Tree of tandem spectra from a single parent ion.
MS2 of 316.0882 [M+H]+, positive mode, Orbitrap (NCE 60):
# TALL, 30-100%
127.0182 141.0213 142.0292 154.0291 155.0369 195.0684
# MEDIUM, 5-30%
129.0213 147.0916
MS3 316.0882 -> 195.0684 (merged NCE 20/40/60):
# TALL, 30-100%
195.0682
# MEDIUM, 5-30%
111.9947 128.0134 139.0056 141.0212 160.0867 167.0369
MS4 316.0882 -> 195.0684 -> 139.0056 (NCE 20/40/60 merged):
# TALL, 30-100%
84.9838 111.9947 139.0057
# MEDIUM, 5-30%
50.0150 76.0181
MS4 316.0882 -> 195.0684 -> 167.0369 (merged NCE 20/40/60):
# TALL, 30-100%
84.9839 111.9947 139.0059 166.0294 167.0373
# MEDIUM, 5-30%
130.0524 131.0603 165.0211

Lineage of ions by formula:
C13H19ClN3O2S+ -(C3H7NO2S)-> C10H12ClN2+ -(C4H8)-> C6H4ClN2+
C13H19ClN3O2S+ -(C3H7NO2S)-> C10H12ClN2+ -(C2H4)-> C8H8ClN2+
FORMULA	C13H18ClN3O2S
SMILES	O=S(=O)(NC1CCCN(c2ccncc2Cl)C1)C1CC1
